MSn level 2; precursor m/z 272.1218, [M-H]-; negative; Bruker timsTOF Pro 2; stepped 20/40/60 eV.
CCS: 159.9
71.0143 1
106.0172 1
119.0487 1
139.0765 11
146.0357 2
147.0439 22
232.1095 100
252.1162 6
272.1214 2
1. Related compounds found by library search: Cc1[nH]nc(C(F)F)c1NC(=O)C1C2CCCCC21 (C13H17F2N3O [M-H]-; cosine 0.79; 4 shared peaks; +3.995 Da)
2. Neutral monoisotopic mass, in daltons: 273.1289
3. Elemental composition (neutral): C12H17F2N3O2
4. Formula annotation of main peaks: 252.1162 C12H15FN3O2-, 232.1095 C12H14N3O2-
5. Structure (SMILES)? Cc1[nH]nc(C(F)F)c1NC(=O)CC1CCOCC1
